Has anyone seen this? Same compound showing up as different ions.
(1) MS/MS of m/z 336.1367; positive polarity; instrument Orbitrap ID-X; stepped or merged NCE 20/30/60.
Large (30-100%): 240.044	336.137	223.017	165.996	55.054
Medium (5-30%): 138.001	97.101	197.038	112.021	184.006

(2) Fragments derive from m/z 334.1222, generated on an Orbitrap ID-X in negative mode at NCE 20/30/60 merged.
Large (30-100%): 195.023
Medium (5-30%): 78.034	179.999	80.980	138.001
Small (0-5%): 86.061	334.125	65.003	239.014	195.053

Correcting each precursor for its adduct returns 335.1294 from 336.1367 as [M+H]+, 335.1295 from 334.1222 as [M-H]-.
What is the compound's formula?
C16H21N3O3S
Note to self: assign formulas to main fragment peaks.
from the [M+H]+ precursor, 240.044 C9H10N3O3S+; 223.017 C9H7N2O3S+; 165.996 C7H4NO2S+; 97.101 C7H13+; 55.054 C4H7+
Enter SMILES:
Cn1c(=O)c2cc(C(=O)NC3CCCCCC3)sc2n(C)c1=O
